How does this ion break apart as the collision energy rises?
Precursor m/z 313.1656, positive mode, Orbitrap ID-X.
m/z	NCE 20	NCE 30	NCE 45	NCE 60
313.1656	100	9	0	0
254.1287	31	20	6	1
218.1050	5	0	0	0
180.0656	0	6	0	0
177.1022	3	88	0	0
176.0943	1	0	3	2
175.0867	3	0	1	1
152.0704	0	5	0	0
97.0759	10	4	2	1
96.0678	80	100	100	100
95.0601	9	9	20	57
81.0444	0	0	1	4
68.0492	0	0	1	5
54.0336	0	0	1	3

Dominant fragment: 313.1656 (C17H21N4O2+) at low energy, 96.0678 (C5H8N2+) at high energy.
Adduct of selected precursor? [M+H]+. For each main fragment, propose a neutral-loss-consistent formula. 254.1287 C15H16N3O+; 177.1022 C10H13N2O+; 96.0678 C5H8N2+; 95.0601 C5H7N2+. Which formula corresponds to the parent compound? C17H20N4O2. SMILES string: CC(=O)Nc1c(OCc2cncn2C)n(C)c2c(C)cccc12.
